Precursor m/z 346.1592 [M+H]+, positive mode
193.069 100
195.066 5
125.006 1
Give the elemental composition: C18H23N3O2S
Determine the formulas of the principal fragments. 193.069 C11H13OS+
Structure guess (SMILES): Cc1nc(C2(NC(=O)c3cc4c(s3)CCCCCC4)CCC2)no1
Which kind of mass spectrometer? Bruker timsTOF Pro 2
CE: 40 eV
Collision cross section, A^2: 186.8
